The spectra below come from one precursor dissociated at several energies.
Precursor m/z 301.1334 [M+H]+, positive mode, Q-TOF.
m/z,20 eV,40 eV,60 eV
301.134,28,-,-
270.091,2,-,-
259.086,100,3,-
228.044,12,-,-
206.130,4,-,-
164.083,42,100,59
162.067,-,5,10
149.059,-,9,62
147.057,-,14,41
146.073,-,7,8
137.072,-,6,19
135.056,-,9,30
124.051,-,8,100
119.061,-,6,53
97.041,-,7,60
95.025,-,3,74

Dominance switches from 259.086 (C9H15N4O3S+) to 124.051 (C5H6N3O+) across the collision energy range.
fragments: 259.086 C9H15N4O3S+; 228.044 C8H10N3O3S+; 164.083 C8H10N3O+; 162.067 C8H8N3O+; 147.057 C8H7N2O+; 137.072 C7H9N2O+; 135.056 C7H7N2O+; 124.051 C5H6N3O+
formula: C12H20N4O3S
smiles: CNS(=O)(=O)C1CCN(c2nccnc2OC(C)C)C1
